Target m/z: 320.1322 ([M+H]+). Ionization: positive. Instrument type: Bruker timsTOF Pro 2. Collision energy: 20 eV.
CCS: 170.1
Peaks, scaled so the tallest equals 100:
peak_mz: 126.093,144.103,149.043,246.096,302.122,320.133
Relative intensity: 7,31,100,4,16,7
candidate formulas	C7H17ClF3N9 (+0.5 ppm), C9H23ClFN5O2S (+1.3 ppm), C17H21NO3S (+2.2 ppm), C13H20F2N3O2P (-3.7 ppm); 42 CHNOPSFCl formulas within 10 ppm
formula	C17H21NO3S
groups	carboxylic acid; amide; thioether; benzene ring
smiles	CC(CN(C(=O)C1SCCc2ccccc21)C1CC1)C(=O)O
name	3-[N-cyclopropyl-1-(3,4-dihydro-1H-2-benzothiopyran-1-yl)formamido]-2-methylpropanoic acid
